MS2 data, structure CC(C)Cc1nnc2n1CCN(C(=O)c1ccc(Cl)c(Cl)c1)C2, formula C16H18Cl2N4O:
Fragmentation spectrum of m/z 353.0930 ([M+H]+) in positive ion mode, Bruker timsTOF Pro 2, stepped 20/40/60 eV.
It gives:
s [>30%]: 144.961 [C6H3Cl2+]	172.957 [C7H3Cl2O+]	353.095 [C16H19Cl2N4O+]
w [<5%]: 108.984 [C6H2Cl+]
Ion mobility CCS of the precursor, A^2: 186.7
